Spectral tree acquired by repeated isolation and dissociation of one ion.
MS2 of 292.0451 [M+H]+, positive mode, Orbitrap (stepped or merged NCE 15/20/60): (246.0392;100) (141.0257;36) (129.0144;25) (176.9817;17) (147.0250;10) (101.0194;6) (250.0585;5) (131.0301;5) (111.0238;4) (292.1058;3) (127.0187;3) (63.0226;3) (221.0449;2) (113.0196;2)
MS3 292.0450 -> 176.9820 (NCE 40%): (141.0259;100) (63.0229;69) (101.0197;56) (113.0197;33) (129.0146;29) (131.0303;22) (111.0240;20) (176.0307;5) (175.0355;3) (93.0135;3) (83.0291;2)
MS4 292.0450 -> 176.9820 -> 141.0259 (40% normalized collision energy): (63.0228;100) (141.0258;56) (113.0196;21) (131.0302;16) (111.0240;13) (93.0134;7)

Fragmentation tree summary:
C11H12F2NO4S+ -(C5H9NO2)-> C6H3F2O2S+
formula	C11H11F2NO4S
smiles	C1(C(=O)O)CCCN1S(=O)(=O)c1c(F)cccc1F
